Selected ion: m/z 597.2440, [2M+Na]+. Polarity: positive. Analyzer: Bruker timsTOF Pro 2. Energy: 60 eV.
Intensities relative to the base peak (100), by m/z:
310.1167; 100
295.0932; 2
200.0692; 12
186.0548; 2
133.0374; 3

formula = C15H17N3O3
smiles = COc1ccccc1NC(=O)CCn1nc(C)ccc1=O
